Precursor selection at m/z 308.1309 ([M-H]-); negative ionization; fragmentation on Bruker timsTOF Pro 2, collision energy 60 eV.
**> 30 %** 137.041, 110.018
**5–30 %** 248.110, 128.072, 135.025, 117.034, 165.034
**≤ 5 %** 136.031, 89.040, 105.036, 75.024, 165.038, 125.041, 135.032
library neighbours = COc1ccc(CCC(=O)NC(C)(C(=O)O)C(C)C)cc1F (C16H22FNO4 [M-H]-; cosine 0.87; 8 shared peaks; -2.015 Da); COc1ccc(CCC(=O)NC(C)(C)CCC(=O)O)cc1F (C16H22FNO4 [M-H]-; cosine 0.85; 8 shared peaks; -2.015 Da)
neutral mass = 309.1376
formula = C16H20FNO4
smiles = c1(CCC(=O)N2CCC(C(=O)O)CC2)ccc(OC)c(F)c1
